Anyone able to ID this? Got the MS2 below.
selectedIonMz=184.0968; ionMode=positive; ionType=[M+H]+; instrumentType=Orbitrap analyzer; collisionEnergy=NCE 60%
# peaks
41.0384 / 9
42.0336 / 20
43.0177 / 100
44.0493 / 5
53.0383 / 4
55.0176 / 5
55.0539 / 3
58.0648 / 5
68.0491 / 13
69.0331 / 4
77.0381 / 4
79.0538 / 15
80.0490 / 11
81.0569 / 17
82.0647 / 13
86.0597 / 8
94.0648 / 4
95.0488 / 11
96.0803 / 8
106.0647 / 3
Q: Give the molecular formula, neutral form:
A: C9H13NO3
Q: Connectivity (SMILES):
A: Cc1noc(C)c1CC(C)C(=O)O
